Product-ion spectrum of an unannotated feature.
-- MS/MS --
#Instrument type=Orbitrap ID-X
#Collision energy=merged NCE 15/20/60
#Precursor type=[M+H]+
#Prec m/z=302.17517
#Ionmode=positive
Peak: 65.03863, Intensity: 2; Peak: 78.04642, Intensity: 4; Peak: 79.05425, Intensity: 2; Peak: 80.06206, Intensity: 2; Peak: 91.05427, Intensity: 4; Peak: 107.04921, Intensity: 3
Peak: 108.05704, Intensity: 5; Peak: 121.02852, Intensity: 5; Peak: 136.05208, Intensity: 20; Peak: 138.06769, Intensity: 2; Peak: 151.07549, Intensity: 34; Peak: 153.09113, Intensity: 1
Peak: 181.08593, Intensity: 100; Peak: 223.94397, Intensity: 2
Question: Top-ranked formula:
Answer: C18H23NO3
Question: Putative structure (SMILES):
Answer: O(C)c1cc(OC)c(CNC(C)c2ccccc2)cc1OC
